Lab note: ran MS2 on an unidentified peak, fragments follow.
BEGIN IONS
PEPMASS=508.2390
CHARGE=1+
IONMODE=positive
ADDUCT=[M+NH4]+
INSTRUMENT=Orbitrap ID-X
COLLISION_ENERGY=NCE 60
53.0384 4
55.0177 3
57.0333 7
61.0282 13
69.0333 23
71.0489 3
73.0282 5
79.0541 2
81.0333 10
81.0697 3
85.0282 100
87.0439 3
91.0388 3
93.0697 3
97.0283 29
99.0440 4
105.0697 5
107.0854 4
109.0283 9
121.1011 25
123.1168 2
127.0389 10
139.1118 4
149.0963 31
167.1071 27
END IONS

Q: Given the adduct [M+NH4]+, what is the neutral mass? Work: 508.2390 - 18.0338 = 490.2052 Da.
Candidates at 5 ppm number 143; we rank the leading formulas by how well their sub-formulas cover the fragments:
C25H37Cl2FO4 -0.2 ppm, 100%
C22H34O12 +0.3 ppm, 100%
C23H38O7S2 -1.5 ppm, 100%
Rather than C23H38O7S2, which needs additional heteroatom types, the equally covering C22H34O12 is selected (+0.3 ppm, RDBE 6).
The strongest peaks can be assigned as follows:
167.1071 C10H15O2+, loss of C12H23NO10
149.0963 C10H13O+, loss of C12H25NO11
121.1011 C9H13+, loss of C13H25NO12
97.0283 C5H5O2+, loss of C17H33NO10
85.0282 C4H5O2+, loss of C18H33NO10
69.0333 C4H5O+, loss of C18H33NO11
61.0282 C2H5O2+, loss of C20H33NO10
Give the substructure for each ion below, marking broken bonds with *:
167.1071 *OC(=O)C1=C(C)C=CCC1(C)C
149.0963 *C(=O)C1=C(C)C=CCC1(C)C
121.1011 *C1=C(C)C=CCC1(C)C
The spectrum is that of jasminoside R, C22H34O12, SMILES CC1=C(C(=O)OC2OC(COC3OC(CO)C(O)C(O)C3O)C(O)C(O)C2O)C(C)(C)CC=C1.
Chemical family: Organic oxygen compounds > Organooxygen compounds > Carbohydrates and carbohydrate conjugates
